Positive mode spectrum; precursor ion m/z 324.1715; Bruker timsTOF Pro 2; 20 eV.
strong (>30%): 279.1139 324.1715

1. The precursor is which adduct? [M+H]+
2. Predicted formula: C19H21N3O2
3. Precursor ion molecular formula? C19H22N3O2+
4. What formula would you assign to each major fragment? 279.1139 C17H15N2O2+
5. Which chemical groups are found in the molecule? amide; benzene ring; pyridine
6. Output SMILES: c1(C)ccc(C(=O)NCC)cc1NC(=O)c1ccnc(C2CC2)c1
7. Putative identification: 2-cyclopropyl-N-[5-(ethylcarbamoyl)-2-methylphenyl]pyridine-4-carboxamide
